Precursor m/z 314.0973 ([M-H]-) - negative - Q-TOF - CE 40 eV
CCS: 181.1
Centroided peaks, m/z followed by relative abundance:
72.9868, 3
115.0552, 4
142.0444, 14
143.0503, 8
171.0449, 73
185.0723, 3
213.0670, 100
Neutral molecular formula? C16H17N3O2S
Give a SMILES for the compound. Cc1ccc2occ(CC(=O)Nc3nnc(C(C)C)s3)c2c1
